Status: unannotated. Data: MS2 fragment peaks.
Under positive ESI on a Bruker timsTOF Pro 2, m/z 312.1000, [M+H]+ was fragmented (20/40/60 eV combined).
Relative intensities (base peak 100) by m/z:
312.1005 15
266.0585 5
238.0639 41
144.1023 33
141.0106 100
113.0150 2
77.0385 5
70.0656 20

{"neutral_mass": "311.0924", "precursor_ion": "C15H19ClNO4+", "fragments": "266.0585 C13H13ClNO3+, 238.0639 C12H13ClNO2+, 144.1023 C7H14NO2+, 141.0106 C7H6ClO+, 70.0656 C4H8N+", "neutral_losses": "C2H6O (ethanol) to 266.0585; C3H6O2 (C3H6O2 (methyl acetate or propionic acid)) to 238.0639", "diagnostic_ions": "77.0385 = phenyl, 70.0656 = pyrrolinium (proline/pyrrolidine immonium)", "formula": "C15H18ClNO4", "rdbe": "7", "groups": "ester; amide; phenol; benzene ring; pyrrolidine; aryl chloride", "smiles": "C(=O)(OCC)C1CCCN1C(=O)Cc1ccc(O)cc1Cl"}
